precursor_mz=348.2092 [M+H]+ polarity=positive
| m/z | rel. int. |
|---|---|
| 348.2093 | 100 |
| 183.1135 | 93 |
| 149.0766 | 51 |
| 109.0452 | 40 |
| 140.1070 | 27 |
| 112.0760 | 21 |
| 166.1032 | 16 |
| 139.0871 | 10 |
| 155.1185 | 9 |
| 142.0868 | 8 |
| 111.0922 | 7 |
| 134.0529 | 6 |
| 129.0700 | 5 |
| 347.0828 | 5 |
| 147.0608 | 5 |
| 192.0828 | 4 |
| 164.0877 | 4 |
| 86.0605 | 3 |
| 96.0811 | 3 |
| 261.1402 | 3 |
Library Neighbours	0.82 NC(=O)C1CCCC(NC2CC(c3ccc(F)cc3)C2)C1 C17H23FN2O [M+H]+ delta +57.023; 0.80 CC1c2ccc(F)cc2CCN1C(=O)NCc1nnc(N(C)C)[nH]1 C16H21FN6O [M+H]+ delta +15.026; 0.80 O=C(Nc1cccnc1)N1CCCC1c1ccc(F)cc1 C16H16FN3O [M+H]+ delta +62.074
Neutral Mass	347.2009
Formula	C19H26FN3O2
Groups	tertiary amine, urea, benzene ring, morpholine, pyrrolidine, aryl fluoride
Smiles	O=C(NCC1(N2CCOCC2)CC1)N1CCCC1c1cccc(F)c1
Name	2-(3-fluorophenyl)-N-{[1-(morpholin-4-yl)cyclopropyl]methyl}pyrrolidine-1-carboxamide
Instrument	Bruker timsTOF Pro 2
Collision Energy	20/40/60 eV combined
Ccs	179.7
